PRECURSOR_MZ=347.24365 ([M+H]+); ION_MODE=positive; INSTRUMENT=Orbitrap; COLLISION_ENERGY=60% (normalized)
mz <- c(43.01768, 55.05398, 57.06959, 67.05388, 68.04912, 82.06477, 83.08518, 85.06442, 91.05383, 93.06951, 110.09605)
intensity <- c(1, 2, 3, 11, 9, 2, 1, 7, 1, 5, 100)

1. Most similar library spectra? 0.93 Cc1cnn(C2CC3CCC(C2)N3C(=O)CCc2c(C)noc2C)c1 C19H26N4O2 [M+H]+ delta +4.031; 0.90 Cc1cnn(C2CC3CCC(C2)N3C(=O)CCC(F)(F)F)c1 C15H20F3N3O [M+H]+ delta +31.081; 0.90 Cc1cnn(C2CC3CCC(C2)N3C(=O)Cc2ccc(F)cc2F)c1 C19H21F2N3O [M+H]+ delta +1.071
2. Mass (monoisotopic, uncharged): 346.2369
3. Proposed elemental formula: C19H30N4O2
4. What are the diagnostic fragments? 57.06959 = butyl cation
5. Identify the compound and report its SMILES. CC(C)(C)c1cn(C2CC3CCC(C2)N3C(=O)C2CCOCC2)nn1
